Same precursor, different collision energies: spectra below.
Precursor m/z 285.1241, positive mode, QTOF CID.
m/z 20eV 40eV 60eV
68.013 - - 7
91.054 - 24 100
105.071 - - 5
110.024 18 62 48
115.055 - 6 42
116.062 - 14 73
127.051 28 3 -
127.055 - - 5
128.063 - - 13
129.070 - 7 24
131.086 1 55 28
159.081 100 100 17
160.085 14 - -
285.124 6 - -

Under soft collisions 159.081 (C11H11O+) leads; under hard collisions 91.054 (C7H7+) leads.
adduct: [M+H-H2O]+
fragments: 159.081 C11H11O+; 131.086 C10H11+; 129.070 C10H9+; 128.063 C10H8+; 127.051 C5H7N2O2+; 116.062 C9H8+; 115.055 C9H7+; 110.024 C5H4NO2+
formula: C16H18N2O4
smiles: C(c1cccc(C)c1)C(CNC(=O)c1ncoc1C)C(=O)O
